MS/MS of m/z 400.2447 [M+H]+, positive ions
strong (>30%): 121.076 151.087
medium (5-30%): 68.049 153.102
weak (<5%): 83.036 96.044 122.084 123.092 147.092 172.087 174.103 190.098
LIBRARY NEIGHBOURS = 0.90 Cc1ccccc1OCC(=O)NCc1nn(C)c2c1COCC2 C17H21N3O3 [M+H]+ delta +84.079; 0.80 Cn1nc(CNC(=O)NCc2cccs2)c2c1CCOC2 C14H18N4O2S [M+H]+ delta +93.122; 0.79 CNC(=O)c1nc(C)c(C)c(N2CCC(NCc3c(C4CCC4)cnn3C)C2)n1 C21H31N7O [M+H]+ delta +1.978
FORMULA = C20H29N7O2
FRAGMENTS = 174.103 C10H12N3+; 153.102 C8H13N2O+; 151.087 C8H11N2O+; 121.076 C7H9N2+; 68.049 C4H6N+
GROUPS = amide; secondary amine; pyrrolidine; pyrazole; pyrimidine
SMILES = O1CCc2c(c(CNC3CCN(c4nc(C(=O)NC)nc(C)c4C)C3)nn2C)C1
INSTRUMENT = Orbitrap ID-X
COLLISION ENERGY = 60% (normalized)
